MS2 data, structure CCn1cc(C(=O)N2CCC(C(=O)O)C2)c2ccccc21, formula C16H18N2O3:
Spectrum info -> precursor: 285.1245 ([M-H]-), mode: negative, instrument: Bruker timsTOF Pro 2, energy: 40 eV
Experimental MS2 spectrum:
strong (>30%): 116.0506 144.0817
medium (5-30%): 129.0577 141.0451 142.0675 187.0884 213.1024
CCS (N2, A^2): 173.7
